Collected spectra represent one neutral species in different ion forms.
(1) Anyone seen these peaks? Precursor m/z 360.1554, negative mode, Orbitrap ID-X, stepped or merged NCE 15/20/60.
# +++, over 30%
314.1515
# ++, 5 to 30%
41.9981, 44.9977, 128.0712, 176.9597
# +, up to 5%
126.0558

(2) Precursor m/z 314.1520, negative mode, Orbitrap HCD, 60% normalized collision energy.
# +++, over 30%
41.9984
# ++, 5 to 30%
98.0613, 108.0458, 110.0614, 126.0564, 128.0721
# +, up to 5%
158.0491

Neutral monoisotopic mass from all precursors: 315.1572 from 360.1554 as [M+HCOO]-, 315.1593 from 314.1520 as [M-H]-.
Molecular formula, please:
C17H21N3O3
Which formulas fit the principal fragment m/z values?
from the [M+HCOO]- precursor, 314.1515 C17H20N3O3-, 128.0712 C6H10NO2-, 126.0558 C6H8NO2-, 41.9981 CNO-
Resolved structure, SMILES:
COc1ccc2ccc(NCC3(C(N)=O)CCOCC3)nc2c1
